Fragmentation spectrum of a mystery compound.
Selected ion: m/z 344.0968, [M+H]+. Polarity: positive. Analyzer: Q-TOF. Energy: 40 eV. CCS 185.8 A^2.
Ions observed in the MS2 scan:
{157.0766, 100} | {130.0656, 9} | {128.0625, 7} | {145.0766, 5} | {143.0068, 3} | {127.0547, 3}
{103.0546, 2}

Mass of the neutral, [M+H]+ basis: 344.0968 - 1.0073 = 343.0895 Da
Accurate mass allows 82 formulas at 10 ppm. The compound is C18H15ClFN3O (+2.2 ppm, 12 rings plus double bonds).
Fragment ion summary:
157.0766 C10H9N2+, loss of C8H7ClFNO
143.0068 C7H5ClF+, loss of C11H11N3O
130.0656 C9H8N+, loss of C9H8ClFN2O
Portions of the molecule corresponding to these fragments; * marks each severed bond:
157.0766 *Cc1ccc(-n2cccn2)cc1
143.0068 *Cc1c(F)cccc1Cl
Pretty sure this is O=C(Cc1c(F)cccc1Cl)NCc1ccc(-n2cccn2)cc1 - formula checks out as C18H15ClFN3O.
